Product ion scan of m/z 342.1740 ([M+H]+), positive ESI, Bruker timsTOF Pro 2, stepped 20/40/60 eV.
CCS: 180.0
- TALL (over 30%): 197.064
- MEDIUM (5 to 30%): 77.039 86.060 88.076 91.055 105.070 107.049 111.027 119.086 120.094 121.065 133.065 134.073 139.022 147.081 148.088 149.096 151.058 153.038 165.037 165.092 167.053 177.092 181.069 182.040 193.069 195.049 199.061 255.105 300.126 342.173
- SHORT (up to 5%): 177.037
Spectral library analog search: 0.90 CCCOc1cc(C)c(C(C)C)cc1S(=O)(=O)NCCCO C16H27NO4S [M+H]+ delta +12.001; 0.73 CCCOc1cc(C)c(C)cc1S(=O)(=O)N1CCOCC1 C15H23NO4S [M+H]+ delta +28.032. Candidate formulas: C17H25ClFN3O (-0.9 ppm), C17H27NO4S (+1.9 ppm), C19H29Cl2N (-2.9 ppm), C13H27NO9 (-5.4 ppm), C9H24ClN9O3 (-6.9 ppm); 38 CHNOPSFCl formulas within 10 ppm. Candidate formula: C17H27NO4S. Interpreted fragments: 300.126 C14H22NO4S+, 197.064 C10H13O2S+, 182.040 C9H10O2S+, 120.094 C9H12+, 88.076 C4H10NO+. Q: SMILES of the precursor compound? CCCOc1cc(C)c(C(C)C)cc1S(=O)(=O)N1CCOCC1.
